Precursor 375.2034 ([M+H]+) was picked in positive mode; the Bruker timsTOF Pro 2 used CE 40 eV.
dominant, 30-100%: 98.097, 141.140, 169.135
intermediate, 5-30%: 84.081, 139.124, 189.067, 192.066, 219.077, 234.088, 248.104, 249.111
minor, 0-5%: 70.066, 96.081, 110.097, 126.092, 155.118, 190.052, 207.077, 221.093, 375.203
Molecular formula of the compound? C19H26N4O4
Connectivity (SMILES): COc1cc2nc(CN(C)C3CCCCN(C)C3=O)[nH]c(=O)c2cc1OC
